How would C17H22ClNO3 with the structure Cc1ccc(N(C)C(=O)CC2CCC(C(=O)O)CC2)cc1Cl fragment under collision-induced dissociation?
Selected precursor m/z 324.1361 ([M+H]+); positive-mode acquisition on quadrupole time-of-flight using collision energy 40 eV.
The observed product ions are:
Product m/z: 79.055 81.071 95.086 120.081 121.089 141.011 141.034 154.042 156.058 167.013 182.037 198.068 278.132
RelativeIntensity: 5 19 40 5 43 4 3 100 30 2 69 7 6
Collision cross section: 182.4
